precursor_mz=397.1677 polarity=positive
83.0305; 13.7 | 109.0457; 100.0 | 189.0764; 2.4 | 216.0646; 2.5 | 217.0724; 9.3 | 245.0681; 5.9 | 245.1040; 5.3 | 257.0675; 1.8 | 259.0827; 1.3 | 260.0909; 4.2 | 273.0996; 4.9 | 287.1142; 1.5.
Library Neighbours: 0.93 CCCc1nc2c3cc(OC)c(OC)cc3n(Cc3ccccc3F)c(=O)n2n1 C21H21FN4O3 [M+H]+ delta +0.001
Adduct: [M+H]+
Neutral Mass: 396.1598
Candidate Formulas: C21H21FN4O3 (+1.7 ppm), C19H31Cl2FO3 (-7.6 ppm), C21H26F2O3S (+8.5 ppm), C10H27Cl2FN8O3 (+9.3 ppm); 122 CHNOPSFCl formulas within 10 ppm
Formula: C21H21FN4O3
Fragments: 245.0681 C11H9N4O3+, 217.0724 C10H9N4O2+, 109.0457 C7H6F+
Groups: methoxy, benzene ring, pyrimidine, aryl fluoride
Name: 6-[(3-fluorophenyl)methyl]-8,9-dimethoxy-2-propyl-5H,6H-[1,2,4]triazolo[1,5-c]quinazolin-5-one
Smiles: CCCc1nc2c3cc(OC)c(OC)cc3n(Cc3cccc(F)c3)c(=O)n2n1
Instrument: Bruker timsTOF Pro 2
Collision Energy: 60 eV
Ccs: 197.5
